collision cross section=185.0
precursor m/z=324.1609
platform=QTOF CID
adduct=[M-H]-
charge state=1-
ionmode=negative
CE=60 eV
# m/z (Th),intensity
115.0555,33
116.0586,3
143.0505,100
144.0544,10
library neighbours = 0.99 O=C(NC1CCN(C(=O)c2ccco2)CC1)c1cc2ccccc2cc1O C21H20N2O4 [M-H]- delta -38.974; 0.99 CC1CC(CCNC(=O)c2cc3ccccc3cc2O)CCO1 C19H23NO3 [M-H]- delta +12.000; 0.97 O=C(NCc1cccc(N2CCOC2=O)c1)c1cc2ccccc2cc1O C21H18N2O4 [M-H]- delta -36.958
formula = C20H23NO3
rdbe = 10
smiles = O=C(NC1CCOC2(CCCC2)C1)c1cc2ccccc2cc1O
